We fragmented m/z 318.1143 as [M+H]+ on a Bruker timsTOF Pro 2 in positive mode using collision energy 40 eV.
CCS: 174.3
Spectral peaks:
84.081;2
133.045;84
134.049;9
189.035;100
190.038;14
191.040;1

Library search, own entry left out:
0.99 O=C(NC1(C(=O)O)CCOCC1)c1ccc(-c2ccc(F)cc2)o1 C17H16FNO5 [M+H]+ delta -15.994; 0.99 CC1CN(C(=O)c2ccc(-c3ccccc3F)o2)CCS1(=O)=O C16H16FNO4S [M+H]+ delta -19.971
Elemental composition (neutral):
C17H16FNO4
Contained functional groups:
carboxylic acid, amide, benzene ring, pyrrolidine, furan, aryl fluoride
SMILES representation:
CC1(C(=O)O)CCN(C(=O)c2ccc(-c3ccc(F)cc3)o2)C1
